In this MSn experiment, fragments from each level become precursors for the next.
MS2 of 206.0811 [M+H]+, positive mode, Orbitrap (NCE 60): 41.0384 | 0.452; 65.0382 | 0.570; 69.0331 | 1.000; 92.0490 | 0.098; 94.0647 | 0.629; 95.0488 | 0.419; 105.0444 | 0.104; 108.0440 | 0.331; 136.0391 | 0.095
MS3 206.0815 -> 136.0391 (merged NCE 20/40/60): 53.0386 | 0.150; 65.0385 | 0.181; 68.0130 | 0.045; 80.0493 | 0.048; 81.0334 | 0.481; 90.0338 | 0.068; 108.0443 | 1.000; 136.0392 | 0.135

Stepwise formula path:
C11H12NO3+ -(C4H6O)-> C7H6NO2+
So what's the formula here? C11H11NO3
Top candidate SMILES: O=C(O)c1ccc(NC(=O)C2CC2)cc1
